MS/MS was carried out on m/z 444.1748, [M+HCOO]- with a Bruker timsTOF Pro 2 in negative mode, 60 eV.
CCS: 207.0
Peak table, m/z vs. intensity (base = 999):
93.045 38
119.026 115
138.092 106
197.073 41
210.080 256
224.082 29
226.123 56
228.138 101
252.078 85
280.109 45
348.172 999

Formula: C22H23F2N3O2. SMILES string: O=C(Nc1ccncc1)c1ccc(CNC(=O)C2CCCC3(C2)CC3(F)F)cc1.
